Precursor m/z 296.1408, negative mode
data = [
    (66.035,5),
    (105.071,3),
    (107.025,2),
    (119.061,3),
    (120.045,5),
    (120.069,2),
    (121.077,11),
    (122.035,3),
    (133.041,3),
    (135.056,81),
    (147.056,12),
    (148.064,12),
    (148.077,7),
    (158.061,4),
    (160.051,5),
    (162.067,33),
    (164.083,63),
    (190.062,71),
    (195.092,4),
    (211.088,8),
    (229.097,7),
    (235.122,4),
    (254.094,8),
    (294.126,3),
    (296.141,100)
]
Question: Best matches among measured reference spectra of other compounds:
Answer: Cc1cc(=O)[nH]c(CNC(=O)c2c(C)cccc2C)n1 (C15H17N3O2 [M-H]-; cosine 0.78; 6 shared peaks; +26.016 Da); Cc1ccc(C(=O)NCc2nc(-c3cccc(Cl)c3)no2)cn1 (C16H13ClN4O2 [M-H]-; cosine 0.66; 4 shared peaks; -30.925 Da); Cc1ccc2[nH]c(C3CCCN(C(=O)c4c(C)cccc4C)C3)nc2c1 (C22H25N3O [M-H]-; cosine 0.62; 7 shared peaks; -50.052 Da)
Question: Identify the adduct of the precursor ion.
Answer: [M-H]-
Question: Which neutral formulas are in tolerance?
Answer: C17H19N3O2 (+1.2 ppm), C15H24NO3P (-4.4 ppm), C16H24ClNO2 (-5.0 ppm), C13H25ClFNO3 (-8.8 ppm); 22 CHNOPSFCl formulas within 10 ppm
Question: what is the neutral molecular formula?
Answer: C17H19N3O2
Question: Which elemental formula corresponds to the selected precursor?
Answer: C17H18N3O2-
Question: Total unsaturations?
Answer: 10
Question: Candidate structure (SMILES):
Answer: Cc1cccc(C(=O)NCc2cc(=O)[nH]c(C3CC3)n2)c1C
Question: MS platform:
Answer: Bruker timsTOF Pro 2
Question: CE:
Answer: 40 eV
Question: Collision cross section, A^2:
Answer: 181.6
